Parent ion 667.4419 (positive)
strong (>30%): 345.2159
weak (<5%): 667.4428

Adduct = [2M+Na]+
Formula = C18H30N2O3
Instrument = Bruker timsTOF Pro 2
Collision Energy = 20/40/60 eV combined
Ccs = 263.1
